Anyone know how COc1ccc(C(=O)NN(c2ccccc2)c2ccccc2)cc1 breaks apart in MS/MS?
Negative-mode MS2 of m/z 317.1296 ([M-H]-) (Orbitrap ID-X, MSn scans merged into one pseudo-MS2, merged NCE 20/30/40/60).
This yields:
44.998; 100 / 93.034; 47 / 317.128; 10 / 168.081; 7 / 65.040; 4
